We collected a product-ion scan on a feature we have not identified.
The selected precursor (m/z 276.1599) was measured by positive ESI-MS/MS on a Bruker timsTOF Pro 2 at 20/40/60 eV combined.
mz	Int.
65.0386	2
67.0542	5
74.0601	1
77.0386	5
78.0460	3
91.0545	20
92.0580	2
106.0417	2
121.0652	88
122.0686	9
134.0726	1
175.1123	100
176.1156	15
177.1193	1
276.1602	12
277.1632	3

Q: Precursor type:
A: [M+H]+
Q: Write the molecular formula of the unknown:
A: C16H21NO3
Q: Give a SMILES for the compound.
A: COc1cccc(C2(C(=O)N3CC(O)C3)CCCC2)c1
